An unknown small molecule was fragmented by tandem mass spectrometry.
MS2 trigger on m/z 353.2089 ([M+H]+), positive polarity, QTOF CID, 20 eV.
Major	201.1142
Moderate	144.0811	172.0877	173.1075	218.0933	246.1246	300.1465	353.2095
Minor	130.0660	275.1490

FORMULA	C19H24N6O
SMILES	CC(NCC1CCCOC1c1cn[nH]c1)c1ccccc1-n1ccnn1
